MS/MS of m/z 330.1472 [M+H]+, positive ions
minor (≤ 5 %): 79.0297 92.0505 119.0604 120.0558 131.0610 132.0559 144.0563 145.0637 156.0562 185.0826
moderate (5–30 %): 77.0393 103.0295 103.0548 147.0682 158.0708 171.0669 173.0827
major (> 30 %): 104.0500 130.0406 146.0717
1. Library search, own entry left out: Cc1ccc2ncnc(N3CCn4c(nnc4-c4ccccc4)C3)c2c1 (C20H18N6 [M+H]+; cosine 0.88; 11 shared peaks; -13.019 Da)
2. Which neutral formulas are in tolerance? C9H24ClN7O2S (-0.5 ppm), C13H25ClFNO5 (-1.8 ppm), C18H15N7 (+3.1 ppm), C11H24FN3O5S (-6.5 ppm); 46 CHNOPSFCl formulas within 10 ppm
3. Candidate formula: C18H15N7
4. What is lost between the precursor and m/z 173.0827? C9H7N3
5. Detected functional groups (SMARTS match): benzene ring, pyridine
6. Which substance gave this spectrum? 3-phenyl-7-{pyrido[2,3-b]pyrazin-6-yl}-5H,6H,7H,8H-[1,2,4]triazolo[4,3-a]pyrazine
7. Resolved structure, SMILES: c1ccc(-c2nnc3n2CCN(c2ccc4nccnc4n2)C3)cc1
8. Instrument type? Bruker timsTOF Pro 2
9. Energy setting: 60 eV
10. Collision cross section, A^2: 178.5
